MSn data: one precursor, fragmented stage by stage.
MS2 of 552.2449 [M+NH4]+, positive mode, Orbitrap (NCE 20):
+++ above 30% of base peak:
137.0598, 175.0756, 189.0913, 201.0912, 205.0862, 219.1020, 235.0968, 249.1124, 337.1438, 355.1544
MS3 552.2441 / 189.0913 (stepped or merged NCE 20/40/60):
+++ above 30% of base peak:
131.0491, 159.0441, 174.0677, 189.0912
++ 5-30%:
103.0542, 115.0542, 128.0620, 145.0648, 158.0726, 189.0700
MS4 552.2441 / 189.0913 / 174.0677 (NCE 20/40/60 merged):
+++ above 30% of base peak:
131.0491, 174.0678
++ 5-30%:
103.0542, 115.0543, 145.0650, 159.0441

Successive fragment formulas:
C27H38NO11+, minus C15H25NO9 gives C12H13O2+, minus CH3 gives C11H10O2+
Formula	C27H34O11
Np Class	Shikimates and Phenylpropanoids; Lignans
Smiles	COc1ccc(C2OCC3C(c4ccc(OC5OC(CO)C(O)C(O)C5O)c(OC)c4)OCC23)cc1OC
Name	Phillyrin
